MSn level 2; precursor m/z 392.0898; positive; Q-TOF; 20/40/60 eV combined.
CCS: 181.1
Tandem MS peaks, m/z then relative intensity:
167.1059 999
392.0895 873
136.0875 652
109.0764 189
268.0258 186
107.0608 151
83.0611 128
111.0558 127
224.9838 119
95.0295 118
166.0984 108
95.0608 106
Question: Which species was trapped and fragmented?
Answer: [M+H]+
Question: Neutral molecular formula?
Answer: C15H16F3N3O4S
Question: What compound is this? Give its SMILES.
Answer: Cn1cc(C2CN(S(=O)(=O)c3ccccc3OC(F)(F)F)CCO2)cn1
